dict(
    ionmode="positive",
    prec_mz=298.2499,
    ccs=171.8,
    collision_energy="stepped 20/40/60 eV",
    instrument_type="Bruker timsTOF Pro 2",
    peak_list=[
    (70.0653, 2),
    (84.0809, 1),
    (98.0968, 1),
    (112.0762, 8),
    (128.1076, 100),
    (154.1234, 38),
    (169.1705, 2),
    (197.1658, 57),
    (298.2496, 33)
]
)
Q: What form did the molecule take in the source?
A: [M+H]+
Q: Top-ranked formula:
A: C16H31N3O2
Q: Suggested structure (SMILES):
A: CCCN1CCN(CCN2CCOCC2C)C(C)(C)C1=O
